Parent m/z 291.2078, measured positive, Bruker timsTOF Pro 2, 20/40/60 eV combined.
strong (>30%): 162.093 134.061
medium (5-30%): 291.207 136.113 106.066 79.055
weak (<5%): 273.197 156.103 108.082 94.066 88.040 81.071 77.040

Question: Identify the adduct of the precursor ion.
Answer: [M+H]+
Question: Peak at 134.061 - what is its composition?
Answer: C8H8NO+
Question: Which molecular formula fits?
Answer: C17H26N2O2
Question: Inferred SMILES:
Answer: C1CCC(O)C(N(C)C(=O)c2ccn(C)c2C2CCC2)C1
